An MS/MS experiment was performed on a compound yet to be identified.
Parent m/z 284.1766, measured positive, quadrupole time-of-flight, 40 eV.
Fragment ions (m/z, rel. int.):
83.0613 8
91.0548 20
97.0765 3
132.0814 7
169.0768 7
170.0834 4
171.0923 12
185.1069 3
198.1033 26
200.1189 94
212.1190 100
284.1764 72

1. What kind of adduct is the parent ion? [M+H]+
2. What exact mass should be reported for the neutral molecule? 283.1685
3. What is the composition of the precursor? C17H22N3O+
4. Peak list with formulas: 212.1190 C13H14N3+; 200.1189 C12H14N3+; 198.1033 C12H12N3+; 171.0923 C11H11N2+; 91.0548 C7H7+
5. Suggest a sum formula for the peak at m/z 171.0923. C11H11N2+
6. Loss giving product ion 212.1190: C4H8O
7. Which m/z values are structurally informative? 91.0548 = benzyl/tropylium
8. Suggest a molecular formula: C17H21N3O
9. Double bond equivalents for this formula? 9
10. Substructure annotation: aniline nitrogen; benzene ring; pyrimidine
11. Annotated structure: C1OCCC1CN(C)c1ccnc(Cc2ccccc2)n1
